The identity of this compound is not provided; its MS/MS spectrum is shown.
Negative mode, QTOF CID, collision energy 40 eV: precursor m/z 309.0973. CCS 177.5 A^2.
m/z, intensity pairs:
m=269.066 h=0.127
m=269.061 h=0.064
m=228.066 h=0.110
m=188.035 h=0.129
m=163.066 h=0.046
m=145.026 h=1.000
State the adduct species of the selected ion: [M-H]-. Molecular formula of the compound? C14H13F3N4O. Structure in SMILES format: O=C(NCc1nncn1C1CC1)c1ccc(C(F)(F)F)cc1. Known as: N-[(4-cyclopropyl-4H-1,2,4-triazol-3-yl)methyl]-4-(trifluoromethyl)benzamide.
